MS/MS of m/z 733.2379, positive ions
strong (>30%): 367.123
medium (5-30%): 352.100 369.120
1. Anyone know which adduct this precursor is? [2M+H]+
2. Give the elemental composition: C19H18N4O2S
3. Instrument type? Bruker timsTOF Pro 2
4. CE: 40 eV
5. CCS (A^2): 259.2
